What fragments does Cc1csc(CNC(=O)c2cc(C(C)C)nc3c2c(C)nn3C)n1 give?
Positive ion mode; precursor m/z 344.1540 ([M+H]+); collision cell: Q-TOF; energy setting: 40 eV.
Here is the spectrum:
high [30-100%]: 188.119
mid [5-30%]: 112.022, 146.072, 216.114, 245.140
low [0-5%]: 100.022, 173.095, 326.144
Collision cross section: 188.9
